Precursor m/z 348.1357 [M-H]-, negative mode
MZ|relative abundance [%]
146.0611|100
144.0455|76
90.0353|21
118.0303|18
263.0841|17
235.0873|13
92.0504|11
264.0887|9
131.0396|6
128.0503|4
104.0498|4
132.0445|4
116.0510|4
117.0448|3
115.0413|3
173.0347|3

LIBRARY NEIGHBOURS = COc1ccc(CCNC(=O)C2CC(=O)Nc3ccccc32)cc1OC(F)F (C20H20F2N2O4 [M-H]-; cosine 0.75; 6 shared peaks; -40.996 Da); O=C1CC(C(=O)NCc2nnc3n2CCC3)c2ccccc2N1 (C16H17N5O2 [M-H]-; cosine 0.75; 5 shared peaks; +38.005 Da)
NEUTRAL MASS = 349.1426
CANDIDATE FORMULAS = C20H19N3O3 (+1.0 ppm), C19H24ClNO3 (-4.3 ppm), C13H16FN9O2 (+5.4 ppm), C20H19F4N (-6.8 ppm), C11H22F3N3O6 (-8.9 ppm); 65 CHNOPSFCl formulas within 10 ppm
FORMULA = C20H19N3O3
GROUPS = amide, lactam, benzene ring
SMILES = O=C1CCc2cc(C(=O)Nc3cccc(C(=O)NC4CC4)c3)ccc2N1
INSTRUMENT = Bruker timsTOF Pro 2
COLLISION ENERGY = 60 eV
CCS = 196.5
